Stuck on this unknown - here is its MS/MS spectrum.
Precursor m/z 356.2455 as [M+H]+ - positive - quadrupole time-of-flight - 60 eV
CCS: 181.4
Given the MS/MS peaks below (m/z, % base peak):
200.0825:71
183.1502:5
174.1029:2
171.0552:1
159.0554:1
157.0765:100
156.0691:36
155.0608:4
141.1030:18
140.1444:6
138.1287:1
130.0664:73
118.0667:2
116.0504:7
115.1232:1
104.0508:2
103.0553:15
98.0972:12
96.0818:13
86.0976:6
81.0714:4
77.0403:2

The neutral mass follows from [M+H]+ as 356.2455 - 1.0073 = 355.2382 Da.
10 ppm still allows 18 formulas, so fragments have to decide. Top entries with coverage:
C20H29N5O +2.9 ppm, 100%
C12H33N7O3S +4.7 ppm, 63%
C15H29F4N5 +6.5 ppm, 37%
C14H34FN5O2S -9.9 ppm, 35%
Assigned: C20H29N5O; ppm error +2.9; rings + double bonds 9.
Top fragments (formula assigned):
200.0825 C11H10N3O+, loss of C9H20N2
157.0765 C10H9N2+, loss of C10H21N3O
156.0691 C10H8N2+, loss of C10H22N3O
141.1030 C7H13N2O+, loss of C13H17N3
140.1444 C9H18N+, loss of C11H12N4O
116.0504 C8H6N+, loss of C12H24N4O
98.0972 C6H12N+, loss of C14H18N4O
96.0818 C6H10N+, loss of C14H20N4O
86.0976 C5H12N+, loss of C15H18N4O
Q: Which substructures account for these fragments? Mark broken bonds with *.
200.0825 *C(=O)NCc1ccccc1-n1ccnc1
157.0765 *Cc1ccccc1-n1ccnc1
156.0691 *Cc1ccccc1-n1ccnc1
141.1030 *C(=O)NCC1CCCN(*)C1
Verdict: n1ccn(-c2ccccc2CNC(=O)NCC2CCCN(C(C)C)C2)c1 (formula C20H29N5O).
